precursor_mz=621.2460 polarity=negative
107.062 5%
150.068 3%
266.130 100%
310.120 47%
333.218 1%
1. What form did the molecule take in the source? [2M-H]-
2. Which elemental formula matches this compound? C17H17N3O3
3. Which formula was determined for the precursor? C34H33N6O6-
4. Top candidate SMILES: c12ccccc1C(NC(=O)c1c[nH]c(C3CC3)n1)CC2C(=O)O
5. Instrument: Bruker timsTOF Pro 2
6. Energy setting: stepped 20/40/60 eV
7. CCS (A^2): 249.6
